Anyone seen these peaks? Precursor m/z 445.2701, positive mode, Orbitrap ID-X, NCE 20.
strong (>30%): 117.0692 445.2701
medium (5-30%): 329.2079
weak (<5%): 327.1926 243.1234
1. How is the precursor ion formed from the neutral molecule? [M+H]+
2. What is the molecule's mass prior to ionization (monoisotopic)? 444.2638
3. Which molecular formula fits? C26H32N6O
4. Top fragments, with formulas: 329.2079 C17H25N6O+, 327.1926 C17H23N6O+, 117.0692 C9H9+
5. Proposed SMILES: Cc1cc(C)nc(-n2nc(C)c(CC(=O)N3CCN(CC=Cc4ccccc4)CC3)c2C)n1
